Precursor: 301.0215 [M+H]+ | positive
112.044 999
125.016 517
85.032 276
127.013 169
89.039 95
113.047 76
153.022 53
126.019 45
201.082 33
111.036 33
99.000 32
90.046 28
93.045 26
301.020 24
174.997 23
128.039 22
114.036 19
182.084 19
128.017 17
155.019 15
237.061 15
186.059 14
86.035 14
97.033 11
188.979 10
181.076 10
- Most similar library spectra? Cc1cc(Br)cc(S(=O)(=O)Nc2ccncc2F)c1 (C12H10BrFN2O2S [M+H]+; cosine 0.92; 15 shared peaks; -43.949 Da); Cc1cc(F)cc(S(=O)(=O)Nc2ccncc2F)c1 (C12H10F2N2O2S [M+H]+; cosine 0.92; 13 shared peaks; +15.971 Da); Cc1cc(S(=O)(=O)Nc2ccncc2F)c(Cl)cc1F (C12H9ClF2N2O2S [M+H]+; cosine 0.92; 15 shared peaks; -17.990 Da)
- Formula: C12H10ClFN2O2S
- Are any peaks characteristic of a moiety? 125.016 = chlorobenzyl
- Annotated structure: Cc1ccc(Cl)c(S(=O)(=O)Nc2ccncc2F)c1
- Which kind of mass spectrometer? Bruker timsTOF Pro 2
- Energy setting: 40 eV
- CCS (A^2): 163.7
